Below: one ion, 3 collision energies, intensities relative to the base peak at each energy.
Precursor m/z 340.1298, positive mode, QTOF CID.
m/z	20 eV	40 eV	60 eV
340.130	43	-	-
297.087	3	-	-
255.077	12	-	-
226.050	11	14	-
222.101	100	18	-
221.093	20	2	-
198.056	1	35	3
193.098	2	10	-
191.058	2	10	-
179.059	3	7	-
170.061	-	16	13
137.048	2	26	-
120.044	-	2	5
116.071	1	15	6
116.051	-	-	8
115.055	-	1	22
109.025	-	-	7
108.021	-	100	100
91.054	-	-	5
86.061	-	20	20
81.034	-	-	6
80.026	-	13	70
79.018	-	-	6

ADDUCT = [M+H]+
FRAGMENTS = 255.077 C14H11N2O3+; 226.050 C13H8NO3+; 221.093 C11H13N2O3+; 198.056 C12H8NO2+; 193.098 C10H13N2O2+; 170.061 C11H8NO+; 137.048 C7H7NO2+; 86.061 C4H8NO+
FORMULA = C18H17N3O4
NAME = 1-{5-[(2-cyanophenoxy)methyl]furan-2-carbonyl}-N-methylazetidine-3-carboxamide
SMILES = c1(OCc2ccc(C(=O)N3CC(C(=O)NC)C3)o2)ccccc1C#N
